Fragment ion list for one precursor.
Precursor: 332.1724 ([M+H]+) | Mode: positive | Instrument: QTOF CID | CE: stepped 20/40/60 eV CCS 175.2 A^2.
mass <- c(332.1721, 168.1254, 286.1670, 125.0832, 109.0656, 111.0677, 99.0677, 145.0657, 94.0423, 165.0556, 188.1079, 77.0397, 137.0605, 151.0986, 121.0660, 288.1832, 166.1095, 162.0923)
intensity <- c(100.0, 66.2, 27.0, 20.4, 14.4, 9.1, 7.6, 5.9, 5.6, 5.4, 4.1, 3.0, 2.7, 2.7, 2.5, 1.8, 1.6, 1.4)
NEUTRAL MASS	331.1644
FRAGMENTS	286.1670 C15H20N5O+, 168.1254 C7H14N5+, 125.0832 C5H9N4+, 111.0677 C4H7N4+, 109.0656 C7H9O+
NEUTRAL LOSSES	CH2O2 (formic acid (or H2O + CO)) to 286.1670
FORMULA	C16H21N5O3
SMILES	COc1cccc(C(C(=O)O)N2CCN(c3nncn3C)CC2)c1
